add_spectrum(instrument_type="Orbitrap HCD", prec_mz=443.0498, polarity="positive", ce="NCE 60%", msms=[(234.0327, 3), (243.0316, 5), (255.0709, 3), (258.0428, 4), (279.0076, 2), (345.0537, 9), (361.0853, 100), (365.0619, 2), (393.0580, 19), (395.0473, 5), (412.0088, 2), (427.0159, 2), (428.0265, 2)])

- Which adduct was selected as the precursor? [M+H]+
- MONOISOTOPIC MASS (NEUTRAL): 442.0422
- Molecular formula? C21H16Cl2N4OS
- Any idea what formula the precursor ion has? C21H17Cl2N4OS+
- Assigned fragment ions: 395.0473 C20H13Cl2N4O+; 393.0580 C20H14ClN4OS+; 361.0853 C20H14ClN4O+; 345.0537 C19H10ClN4O+
- Annotated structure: CSc1cccc(Nc2ncc3cc(-c4c(Cl)cccc4Cl)c(=O)n(C)c3n2)c1
